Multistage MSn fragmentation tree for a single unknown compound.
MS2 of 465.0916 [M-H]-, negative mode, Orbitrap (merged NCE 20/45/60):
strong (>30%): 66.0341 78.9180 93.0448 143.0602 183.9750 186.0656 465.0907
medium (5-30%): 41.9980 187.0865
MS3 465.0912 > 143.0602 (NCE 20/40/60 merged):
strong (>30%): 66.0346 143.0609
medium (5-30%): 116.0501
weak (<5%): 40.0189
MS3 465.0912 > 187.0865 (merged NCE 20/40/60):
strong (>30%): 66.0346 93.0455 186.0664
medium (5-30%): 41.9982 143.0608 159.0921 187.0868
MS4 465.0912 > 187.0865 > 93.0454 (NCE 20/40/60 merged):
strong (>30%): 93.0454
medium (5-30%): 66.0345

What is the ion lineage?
C23H22BrN4O2- -(C12H11BrN2O)-> C11H11N2O- -(C6H6O)-> C5H5N2-
formula: C23H23BrN4O2
class: Organoheterocyclic compounds > Piperidines > N-acylpiperidines
smiles: Cc1cc(Br)ccc1NC(=O)C1CCN(C(=O)c2cccn2-c2cccnc2)CC1
name: N-(4-BROMO-2-METHYLPHENYL)-1-[1-(PYRIDIN-3-YL)-1H-PYRROLE-2-CARBONYL]PIPERIDINE-4-CARBOXAMIDE
